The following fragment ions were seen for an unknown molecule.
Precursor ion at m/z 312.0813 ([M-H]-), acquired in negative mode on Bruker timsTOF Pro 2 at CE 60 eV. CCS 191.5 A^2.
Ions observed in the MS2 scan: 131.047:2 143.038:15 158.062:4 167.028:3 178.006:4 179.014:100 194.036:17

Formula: C15H17ClFNO3
Groups: carboxylic acid, amide, benzene ring, aryl fluoride, aryl chloride
Smiles: CC(C)(C(=O)NC1CC(C(=O)O)C1)c1ccc(Cl)cc1F
